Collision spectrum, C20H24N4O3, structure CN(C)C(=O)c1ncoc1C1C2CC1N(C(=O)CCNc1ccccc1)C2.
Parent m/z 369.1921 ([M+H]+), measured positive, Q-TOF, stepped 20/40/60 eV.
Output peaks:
INTENSE, > 30 %: 106.066 [C7H8N+], 222.125 [C11H16N3O2+], 369.193 [C20H25N4O3+]. MODERATE, 5–30 %: 110.024 [C5H4NO2+], 134.025 [C7H4NO2+], 155.082 [C7H11N2O2+], 177.067 [C9H9N2O2+], 179.083 [C9H11N2O2+], 264.135 [C13H18N3O3+]. FAINT, ≤ 5 %: 77.039 [C6H5+], 79.055 [C6H7+], 160.040 [C9H6NO2+].
CCS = 182.4
